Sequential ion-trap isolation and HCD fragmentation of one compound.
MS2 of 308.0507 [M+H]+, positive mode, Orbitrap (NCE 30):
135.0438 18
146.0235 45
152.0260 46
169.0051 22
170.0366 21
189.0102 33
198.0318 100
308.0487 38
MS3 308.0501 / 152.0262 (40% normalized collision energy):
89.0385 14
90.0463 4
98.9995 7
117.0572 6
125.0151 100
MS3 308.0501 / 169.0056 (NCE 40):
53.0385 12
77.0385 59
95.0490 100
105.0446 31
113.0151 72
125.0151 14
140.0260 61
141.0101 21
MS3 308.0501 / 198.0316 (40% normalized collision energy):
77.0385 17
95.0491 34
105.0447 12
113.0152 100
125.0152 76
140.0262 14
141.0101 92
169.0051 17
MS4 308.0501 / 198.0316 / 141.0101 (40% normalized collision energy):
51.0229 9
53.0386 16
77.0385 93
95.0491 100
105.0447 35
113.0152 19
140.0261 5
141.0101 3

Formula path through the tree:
C15H15ClNO2S+, minus C7H8O2S gives C8H7ClN+
C15H15ClNO2S+, minus C7H9NS gives C8H6ClO2+
C15H15ClNO2S+, minus C6H6S gives C9H9ClNO2+, minus C2H3NO gives C7H6ClO+
- What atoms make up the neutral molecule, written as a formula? C15H14ClNO2S
- Which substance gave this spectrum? clopidogrel carboxylic acid
- Putative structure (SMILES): O=C(O)C(c1ccccc1Cl)N1CCc2sccc2C1
